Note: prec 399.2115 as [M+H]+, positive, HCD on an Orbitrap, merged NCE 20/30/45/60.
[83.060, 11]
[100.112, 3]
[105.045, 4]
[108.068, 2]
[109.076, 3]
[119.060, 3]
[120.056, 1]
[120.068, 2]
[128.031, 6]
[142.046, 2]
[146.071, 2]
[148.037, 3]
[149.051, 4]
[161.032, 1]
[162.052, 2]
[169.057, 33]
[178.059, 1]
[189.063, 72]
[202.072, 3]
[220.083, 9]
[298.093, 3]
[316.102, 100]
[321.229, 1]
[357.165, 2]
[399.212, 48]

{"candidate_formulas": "C18H25F3N6O (+0.1 ppm), C20H28F6O (-0.5 ppm), C12H27FN8O6 (+1.2 ppm), C25H28F2O2 (-3.8 ppm); 40 CHNOPSFCl formulas within 5 ppm", "formula": "C18H25F3N6O", "fragments": "189.063 C8H8F3N2+; 169.057 C8H7F2N2+; 83.060 C4H7N2+", "rdbe": "8", "smiles": "CCCN(CCC)C(=O)c1cc2n(n1)C(C(F)(F)F)CC(c1cnn(C)c1)N2"}
